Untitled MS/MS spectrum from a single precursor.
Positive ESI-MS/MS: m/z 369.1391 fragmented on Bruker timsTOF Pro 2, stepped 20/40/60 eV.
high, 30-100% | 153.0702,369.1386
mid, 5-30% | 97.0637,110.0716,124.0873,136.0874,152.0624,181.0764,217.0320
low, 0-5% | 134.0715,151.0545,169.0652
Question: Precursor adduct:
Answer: [M+H]+
Question: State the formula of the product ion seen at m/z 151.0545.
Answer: C12H7+
Question: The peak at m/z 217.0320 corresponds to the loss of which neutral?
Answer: C7H12N4
Question: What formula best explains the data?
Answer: C19H20N4O2S
Question: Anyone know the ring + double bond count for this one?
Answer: 12
Question: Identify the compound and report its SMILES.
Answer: C1CC(NS(=O)(=O)c2ccc(-c3ccccc3)cc2)Cn2nc(C)nc21
